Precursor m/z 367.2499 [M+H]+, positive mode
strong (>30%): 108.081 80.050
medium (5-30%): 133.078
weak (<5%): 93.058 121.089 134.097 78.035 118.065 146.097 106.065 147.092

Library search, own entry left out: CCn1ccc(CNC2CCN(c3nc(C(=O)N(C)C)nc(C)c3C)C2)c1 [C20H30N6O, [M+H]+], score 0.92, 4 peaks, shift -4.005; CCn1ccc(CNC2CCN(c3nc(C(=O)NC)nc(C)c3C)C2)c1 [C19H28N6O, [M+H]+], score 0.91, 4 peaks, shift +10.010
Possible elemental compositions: C19H39FOS2 (0.0 ppm), C22H30N4O (+1.8 ppm), C12H31FN10S (-3.2 ppm), C16H32F2N4O3 (-4.4 ppm), C20H40Cl2O (-8.2 ppm); 27 CHNOPSFCl formulas within 10 ppm
Assigned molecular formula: C22H30N4O
Fragment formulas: 133.078 C8H9N2+; 108.081 C7H10N+; 93.058 C6H7N+; 80.050 C5H6N+
Product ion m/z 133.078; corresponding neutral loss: C14H22N2O
Write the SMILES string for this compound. CCn1ccc(CN(C)C(=O)C2C3CCC2(c2ccnn2C2CCC2)C3)c1
Instrument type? Bruker timsTOF Pro 2
CE: 60 eV
CCS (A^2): 193.5
